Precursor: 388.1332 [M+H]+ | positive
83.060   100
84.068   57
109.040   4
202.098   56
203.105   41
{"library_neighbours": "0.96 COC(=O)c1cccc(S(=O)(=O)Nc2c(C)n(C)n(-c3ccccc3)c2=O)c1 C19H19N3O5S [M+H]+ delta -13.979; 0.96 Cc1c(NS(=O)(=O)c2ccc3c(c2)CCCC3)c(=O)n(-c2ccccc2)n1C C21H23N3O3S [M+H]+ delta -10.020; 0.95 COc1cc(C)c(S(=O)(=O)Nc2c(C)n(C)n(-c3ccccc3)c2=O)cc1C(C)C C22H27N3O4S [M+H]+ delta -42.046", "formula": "C19H21N3O4S", "fragments": "202.098 C11H12N3O+; 84.068 C4H8N2+; 83.060 C4H7N2+", "groups": "methoxy, sulfonamide, benzene ring, pyrazole", "smiles": "COc1ccc(S(=O)(=O)Nc2c(C)n(C)n(-c3ccccc3)c2=O)cc1C", "instrument": "Bruker timsTOF Pro 2", "collision_energy": "40 eV", "ccs": "191.3"}
